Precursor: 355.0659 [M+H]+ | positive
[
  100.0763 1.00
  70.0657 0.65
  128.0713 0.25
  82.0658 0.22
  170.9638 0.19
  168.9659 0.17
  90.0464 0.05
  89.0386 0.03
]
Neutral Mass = 354.0579
Formula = C15H19BrN2O3
Fragments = 168.9659 C7H6Br+, 128.0713 C6H10NO2+, 100.0763 C5H10NO+, 82.0658 C5H8N+, 70.0657 C4H8N+
Diagnostic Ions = 70.0657 = pyrrolinium (proline/pyrrolidine immonium)
Rdbe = 7
Smiles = CN(Cc1ccccc1Br)C(=O)CN1CCCC1C(=O)O
Instrument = Bruker timsTOF Pro 2
Collision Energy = 60 eV
Ccs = 171.8
